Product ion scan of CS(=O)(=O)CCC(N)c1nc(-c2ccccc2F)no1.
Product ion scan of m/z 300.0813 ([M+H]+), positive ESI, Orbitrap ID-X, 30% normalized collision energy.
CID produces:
BEGIN PEAKS
56.0492 | 100.0
136.0423 | 6.7
137.0506 | 8.0
165.0456 | 2.9
END PEAKS
